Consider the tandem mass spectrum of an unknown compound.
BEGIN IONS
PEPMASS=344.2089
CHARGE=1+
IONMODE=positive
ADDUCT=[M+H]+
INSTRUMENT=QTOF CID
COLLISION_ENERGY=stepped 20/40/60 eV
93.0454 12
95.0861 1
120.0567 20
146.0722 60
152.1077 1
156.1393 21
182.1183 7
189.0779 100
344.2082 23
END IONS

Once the [M+H]+ adduct is accounted for, M = 344.2089 - 1.0073 = 343.2016 Da.
Within 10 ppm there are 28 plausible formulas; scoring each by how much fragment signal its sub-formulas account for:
C15H26FN5O3 -1.0 ppm, 100%
C18H25N5O2 +2.3 ppm, 100%
C16H30N3O3P -2.5 ppm, 100%
C17H30ClN3O2 -3.0 ppm, 100%
C13H26ClN9 +4.8 ppm, 90%
Tied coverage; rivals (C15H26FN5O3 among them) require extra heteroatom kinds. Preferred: C18H25N5O2, +2.3 ppm, RDBE 9.
Peak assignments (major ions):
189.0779 C9H9N4O+, loss of C9H17NO
156.1393 C9H18NO+, loss of C9H8N4O
146.0722 C8H8N3+, loss of C10H18N2O2
120.0567 C6H6N3+, loss of C12H20N2O2
93.0454 C5H5N2+, loss of C13H21N3O2
Fragments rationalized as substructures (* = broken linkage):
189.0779 *C(=O)NC(C)c1nnc2ccccn12
156.1393 *N1CCC(C2CCOCC2)C1
146.0722 *C(C)c1nnc2ccccn12
120.0567 *c1nnc2ccccn12
With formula C18H25N5O2, the structure that explains the spectrum is CC(NC(=O)N1CCC(C2CCOCC2)C1)c1nnc2ccccn12.
